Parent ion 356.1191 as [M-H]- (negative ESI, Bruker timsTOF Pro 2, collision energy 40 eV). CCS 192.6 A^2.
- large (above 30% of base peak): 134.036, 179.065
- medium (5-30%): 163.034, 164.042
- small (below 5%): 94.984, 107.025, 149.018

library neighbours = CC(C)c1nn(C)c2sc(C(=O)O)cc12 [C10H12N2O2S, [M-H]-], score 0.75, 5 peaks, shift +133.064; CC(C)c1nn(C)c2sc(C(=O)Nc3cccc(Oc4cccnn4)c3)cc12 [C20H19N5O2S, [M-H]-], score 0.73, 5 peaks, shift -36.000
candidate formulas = C17H19N5O2S (+1.2 ppm), C12H19F4N5OS (+4.9 ppm), C14H29ClNO3PS (-8.5 ppm); 76 CHNOPSFCl formulas within 10 ppm
formula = C17H19N5O2S
rdbe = 11
smiles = CC(=O)Nc1ncccc1NC(=O)c1cc2c(C(C)C)nn(C)c2s1
